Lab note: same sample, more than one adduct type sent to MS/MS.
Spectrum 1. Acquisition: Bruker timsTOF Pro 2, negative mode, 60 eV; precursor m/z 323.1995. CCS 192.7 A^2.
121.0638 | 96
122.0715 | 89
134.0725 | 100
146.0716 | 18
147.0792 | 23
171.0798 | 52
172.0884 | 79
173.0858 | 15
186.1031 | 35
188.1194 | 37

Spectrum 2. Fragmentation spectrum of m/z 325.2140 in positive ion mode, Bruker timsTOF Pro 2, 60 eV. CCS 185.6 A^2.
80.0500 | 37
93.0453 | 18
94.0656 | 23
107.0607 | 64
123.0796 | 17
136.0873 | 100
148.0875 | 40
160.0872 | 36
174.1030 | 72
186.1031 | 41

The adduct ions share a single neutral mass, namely 324.2068 from 323.1995 as [M-H]-; 324.2067 from 325.2140 as [M+H]+.
{"formula": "C18H24N6", "fragments": "from the [M+H]+ precursor, 186.1031 C11H12N3+, 174.1030 C10H12N3+, 148.0875 C8H10N3+, 136.0873 C7H10N3+, 107.0607 C6H7N2+", "smiles": "Cc1cnc(N2CC(c3nc(C4CC4)n[nH]3)C(C3CC3)C2)nc1C", "name": "2-[(3R,4R)-3-cyclopropyl-4-(3-cyclopropyl-1H-1,2,4-triazol-5-yl)pyrrolidin-1-yl]-4,5-dimethylpyrimidine"}
